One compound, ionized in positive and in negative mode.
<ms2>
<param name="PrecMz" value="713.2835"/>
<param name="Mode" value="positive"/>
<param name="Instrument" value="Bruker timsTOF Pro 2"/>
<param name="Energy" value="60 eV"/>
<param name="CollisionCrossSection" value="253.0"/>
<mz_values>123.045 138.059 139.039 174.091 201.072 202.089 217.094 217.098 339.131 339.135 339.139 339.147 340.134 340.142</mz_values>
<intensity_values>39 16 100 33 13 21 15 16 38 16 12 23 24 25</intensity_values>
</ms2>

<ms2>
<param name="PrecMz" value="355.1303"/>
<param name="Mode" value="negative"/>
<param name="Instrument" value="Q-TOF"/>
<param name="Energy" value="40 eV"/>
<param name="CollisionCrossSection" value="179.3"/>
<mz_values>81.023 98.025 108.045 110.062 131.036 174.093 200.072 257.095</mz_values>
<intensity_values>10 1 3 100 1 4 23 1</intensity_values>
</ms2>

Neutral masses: 356.1381 from 713.2835 as [2M+H]+, 356.1376 from 355.1303 as [M-H]-.
formula: C19H20N2O5
fragments: from the [2M+H]+ precursor, 339.135 C19H19N2O4+, 217.098 C12H13N2O2+, 174.091 C11H12NO+, 139.039 C7H7O3+, 123.045 C7H7O2+
smiles: Cc1oc(CNC(=O)Cc2ccc(N3CCCC3=O)cc2)cc1C(=O)O
name: 2-methyl-5-({2-[4-(2-oxopyrrolidin-1-yl)phenyl]acetamido}methyl)furan-3-carboxylic acid
